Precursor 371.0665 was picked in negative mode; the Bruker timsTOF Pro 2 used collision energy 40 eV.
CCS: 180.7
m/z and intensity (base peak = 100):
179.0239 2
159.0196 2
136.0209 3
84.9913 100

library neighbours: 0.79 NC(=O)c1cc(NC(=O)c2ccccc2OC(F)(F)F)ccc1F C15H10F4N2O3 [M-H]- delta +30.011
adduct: [M-H]-
formula: C16H12F4N2O4
smiles: COc1ccc(OC(F)(F)F)c(C(=O)Nc2ccc(F)c(C(N)=O)c2)c1
name: N-(3-carbamoyl-4-fluorophenyl)-5-methoxy-2-(trifluoromethoxy)benzamide
